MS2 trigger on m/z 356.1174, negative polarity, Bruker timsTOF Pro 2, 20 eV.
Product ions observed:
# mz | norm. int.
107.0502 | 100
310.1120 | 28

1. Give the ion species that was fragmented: [M+HCOO]-
2. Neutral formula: C15H21NO4S
3. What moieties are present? amide, sulfone, benzene ring
4. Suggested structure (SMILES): C1CC(CC(=O)NCCOc2cccc(C)c2)CS1(=O)=O
